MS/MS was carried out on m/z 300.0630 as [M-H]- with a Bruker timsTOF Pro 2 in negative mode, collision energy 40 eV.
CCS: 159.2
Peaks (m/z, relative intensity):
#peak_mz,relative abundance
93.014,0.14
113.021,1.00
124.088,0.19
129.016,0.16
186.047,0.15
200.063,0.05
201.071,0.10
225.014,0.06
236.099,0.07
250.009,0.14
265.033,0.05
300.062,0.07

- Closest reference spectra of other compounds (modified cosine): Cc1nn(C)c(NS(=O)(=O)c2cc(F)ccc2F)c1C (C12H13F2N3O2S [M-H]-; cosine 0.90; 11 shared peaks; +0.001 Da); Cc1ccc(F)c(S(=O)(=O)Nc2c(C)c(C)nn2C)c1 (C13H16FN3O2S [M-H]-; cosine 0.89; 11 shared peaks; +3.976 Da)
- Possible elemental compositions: C8H17Cl2N5O3 (-1.9 ppm), C12H13F2N3O2S (+2.1 ppm), C9H20ClN3O2S2 (+5.7 ppm), C9H17FNO7P (-7.9 ppm); 46 CHNOPSFCl formulas within 10 ppm
- Which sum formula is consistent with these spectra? C12H13F2N3O2S
- Annotated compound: 2,3-difluoro-N-(1,3,4-trimethyl-1H-pyrazol-5-yl)benzene-1-sulfonamide
- Annotation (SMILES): Cc1nn(C)c(NS(=O)(=O)c2cccc(F)c2F)c1C
